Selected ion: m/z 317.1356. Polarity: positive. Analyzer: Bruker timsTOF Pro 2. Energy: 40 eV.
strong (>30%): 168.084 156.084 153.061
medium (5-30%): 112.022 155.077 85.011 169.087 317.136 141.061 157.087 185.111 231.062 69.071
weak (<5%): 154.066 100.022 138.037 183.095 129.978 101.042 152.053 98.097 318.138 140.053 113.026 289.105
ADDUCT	[M+H]+
NEUTRAL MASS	316.1279
PRECURSOR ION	C14H25N2O2S2+
FORMULA	C14H24N2O2S2
SMILES	S(=O)(=O)(CC1CCC1)NCCc1csc(C(C)(C)C)n1
